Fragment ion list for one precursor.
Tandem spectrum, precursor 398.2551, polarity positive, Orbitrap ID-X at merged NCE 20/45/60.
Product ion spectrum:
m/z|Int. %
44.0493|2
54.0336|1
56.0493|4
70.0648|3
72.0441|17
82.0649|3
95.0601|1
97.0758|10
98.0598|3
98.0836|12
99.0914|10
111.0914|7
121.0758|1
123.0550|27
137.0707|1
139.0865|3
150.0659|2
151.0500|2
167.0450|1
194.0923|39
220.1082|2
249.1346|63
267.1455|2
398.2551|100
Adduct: [M+H]+
Neutral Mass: 397.2478
Fragments: 249.1346 C12H17N4O2+; 194.0923 C9H12N3O2+; 123.0550 C6H7N2O+
Formula: C22H31N5O2
Rdbe: 10
Groups: amide; tertiary amine; benzene ring; piperazine; pyrazole
Smiles: N1(C)CCN(C(=O)c2cc(C)n(CC(=O)N(CCCC)c3ccccc3)n2)CC1
